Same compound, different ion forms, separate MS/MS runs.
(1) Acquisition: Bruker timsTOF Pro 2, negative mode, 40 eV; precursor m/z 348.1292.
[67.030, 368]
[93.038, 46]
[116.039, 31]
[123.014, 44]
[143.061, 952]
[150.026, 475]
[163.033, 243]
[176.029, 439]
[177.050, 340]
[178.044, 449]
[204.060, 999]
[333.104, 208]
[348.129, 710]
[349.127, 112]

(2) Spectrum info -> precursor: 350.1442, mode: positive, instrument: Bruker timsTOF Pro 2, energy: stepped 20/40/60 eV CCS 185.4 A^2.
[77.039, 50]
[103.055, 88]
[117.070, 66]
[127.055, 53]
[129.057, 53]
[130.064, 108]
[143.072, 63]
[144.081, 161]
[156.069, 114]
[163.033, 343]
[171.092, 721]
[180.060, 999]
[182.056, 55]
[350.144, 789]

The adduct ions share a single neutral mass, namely 349.1365 from 348.1292 as [M-H]-, 349.1369 from 350.1442 as [M+H]+.
formula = C19H19N5S
fragments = from the [M+H]+ precursor, 180.060 C8H10N3S+; 171.092 C11H11N2+; 163.033 C8H7N2S+; 156.069 C10H8N2+; 103.055 C8H7+
smiles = Cc1sc2ncnc(NC(C)c3cccc(-n4cccn4)c3)c2c1C
name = 5,6-dimethyl-N-{1-[3-(1H-pyrazol-1-yl)phenyl]ethyl}thieno[2,3-d]pyrimidin-4-amine
